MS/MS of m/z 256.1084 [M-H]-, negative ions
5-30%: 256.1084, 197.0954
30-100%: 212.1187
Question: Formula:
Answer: C14H15N3O2
Question: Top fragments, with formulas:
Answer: 212.1187 C13H14N3-; 197.0954 C12H11N3-
Question: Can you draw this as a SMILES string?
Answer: OC(=O)c1cc(C2CC2)nc2c1c(C1CC1)nn2C
Question: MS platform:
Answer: Orbitrap ID-X
Question: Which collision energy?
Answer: 20% (normalized)
